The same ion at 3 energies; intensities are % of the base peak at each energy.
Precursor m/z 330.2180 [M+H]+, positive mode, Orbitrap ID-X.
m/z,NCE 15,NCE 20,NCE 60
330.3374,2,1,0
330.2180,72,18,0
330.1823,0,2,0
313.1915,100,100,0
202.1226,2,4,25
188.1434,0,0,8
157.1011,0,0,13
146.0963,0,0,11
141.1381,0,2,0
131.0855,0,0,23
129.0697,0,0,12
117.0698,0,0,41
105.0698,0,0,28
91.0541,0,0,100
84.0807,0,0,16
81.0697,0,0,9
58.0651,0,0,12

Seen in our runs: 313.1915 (C19H25N2O2+) tops the low-energy scan, 91.0541 (C7H7+) tops the high-energy scan.
FRAGMENTS	313.1915 C19H25N2O2+; 202.1226 C13H16NO+; 157.1011 C12H13+; 146.0963 C10H12N+; 131.0855 C10H11+; 129.0697 C10H9+; 117.0698 C9H9+; 105.0698 C8H9+
FORMULA	C19H27N3O2
SMILES	NC(=O)N1CCCC(C(=O)N2CCCC(c3ccccc3)CC2)C1
